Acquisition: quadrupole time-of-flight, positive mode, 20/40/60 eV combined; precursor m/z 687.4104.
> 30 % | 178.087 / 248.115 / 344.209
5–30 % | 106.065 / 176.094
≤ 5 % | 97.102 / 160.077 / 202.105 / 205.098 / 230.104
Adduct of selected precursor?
[2M+H]+
Neutral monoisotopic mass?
343.2008
Which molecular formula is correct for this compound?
C18H25N5O2
What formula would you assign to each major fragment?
344.209 C18H26N5O2+, 248.115 C11H14N5O2+, 178.087 C10H12NO2+
Structure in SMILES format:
CC(OC1CCCCCC1)C(=O)Nc1ccc(Cc2nnn[nH]2)cc1
